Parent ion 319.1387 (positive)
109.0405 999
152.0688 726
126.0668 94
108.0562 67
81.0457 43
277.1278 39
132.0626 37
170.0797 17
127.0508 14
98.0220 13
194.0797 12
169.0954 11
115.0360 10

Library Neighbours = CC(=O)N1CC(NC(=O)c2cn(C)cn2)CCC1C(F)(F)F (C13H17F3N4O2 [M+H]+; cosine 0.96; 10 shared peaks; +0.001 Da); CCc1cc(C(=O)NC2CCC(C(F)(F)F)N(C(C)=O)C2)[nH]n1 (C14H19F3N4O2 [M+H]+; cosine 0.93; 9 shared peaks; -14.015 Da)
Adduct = [M+H]+
Candidate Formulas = C13H17F3N4O2 (+3.3 ppm), C14H26Cl2F2O (-4.6 ppm), C18H22O3S (+7.7 ppm), C8H20F2N6O3S (+9.0 ppm), C13H23N2O5P (-9.5 ppm); 45 CHNOPSFCl formulas within 10 ppm
Formula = C13H17F3N4O2
Fragments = 277.1278 C11H16F3N4O+; 152.0688 C6H9F3N+; 132.0626 C6H8F2N+
Name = N-[1-acetyl-6-(trifluoromethyl)piperidin-3-yl]-2-methyl-1H-imidazole-4-carboxamide
Smiles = FC(F)(F)C1CCC(NC(=O)c2c[nH]c(C)n2)CN1C(C)=O
Instrument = Bruker timsTOF Pro 2
Collision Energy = 40 eV
